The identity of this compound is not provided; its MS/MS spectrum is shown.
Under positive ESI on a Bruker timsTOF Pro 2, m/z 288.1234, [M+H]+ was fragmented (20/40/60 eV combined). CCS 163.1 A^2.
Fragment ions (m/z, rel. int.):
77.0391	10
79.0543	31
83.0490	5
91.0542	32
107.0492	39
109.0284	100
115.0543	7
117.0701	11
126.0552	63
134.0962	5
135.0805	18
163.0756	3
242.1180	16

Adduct [M+H]+ -> M = 288.1234 - 1.0073 = 287.1161 Da
Got 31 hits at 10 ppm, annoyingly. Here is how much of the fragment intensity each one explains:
C9H17N7O2S -1.1 ppm, 95%
C16H17NO4 +1.3 ppm, 96%
C10H18N5O3P +4.9 ppm, 94%
The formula C16H17NO4 best accounts for the observed fragments, at +1.3 ppm and RDBE 9.
Formulas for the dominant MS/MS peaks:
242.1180 C15H16NO2+, loss of formic acid (or H2O + CO) (CH2O2)
135.0805 C9H11O+, loss of C7H7NO3
126.0552 C6H8NO2+, loss of C10H10O2
117.0701 C9H9+, loss of C7H9NO4
109.0284 C6H5O2+, loss of C10H13NO2
107.0492 C7H7O+, loss of C9H11NO3
91.0542 C7H7+, loss of C9H11NO4
79.0543 C6H7+, loss of C10H11NO4
77.0391 C6H5+, loss of C10H13NO4; phenyl
Substructure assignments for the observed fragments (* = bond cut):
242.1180 *C(CC)(NC(=O)c1ccc(C)o1)c1ccccc1
126.0552 *NC(=O)c1ccc(C)o1
117.0701 *C(*)(CC)c1ccccc1
109.0284 *C(=O)c1ccc(C)o1
What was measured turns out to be CCC(NC(=O)c1ccc(C)o1)(C(=O)O)c1ccccc1, i.e. C16H17NO4.
